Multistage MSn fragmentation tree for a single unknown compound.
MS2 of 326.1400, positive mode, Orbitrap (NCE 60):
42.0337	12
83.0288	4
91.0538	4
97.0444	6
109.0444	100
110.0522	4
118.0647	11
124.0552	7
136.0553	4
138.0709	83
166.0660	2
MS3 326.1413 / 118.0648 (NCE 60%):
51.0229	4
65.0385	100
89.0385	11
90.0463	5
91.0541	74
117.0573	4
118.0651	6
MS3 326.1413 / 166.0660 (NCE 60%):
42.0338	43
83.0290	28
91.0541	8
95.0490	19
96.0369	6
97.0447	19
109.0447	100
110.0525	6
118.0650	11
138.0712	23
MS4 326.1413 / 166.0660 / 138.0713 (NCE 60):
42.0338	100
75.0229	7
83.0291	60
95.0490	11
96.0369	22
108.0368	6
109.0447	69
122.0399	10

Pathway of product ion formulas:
C17H17FN5O+, minus C9H9FN4O gives C8H8N+
C17H17FN5O+, minus C8H8N4 gives C9H9FNO+, minus CO gives C8H9FN+
Q: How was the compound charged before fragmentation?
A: [M+H]+
Q: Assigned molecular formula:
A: C17H16FN5O
Q: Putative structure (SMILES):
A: Cc1ccc(-c2nnn(CC(=O)N(C)c3ccc(F)cc3)n2)cc1
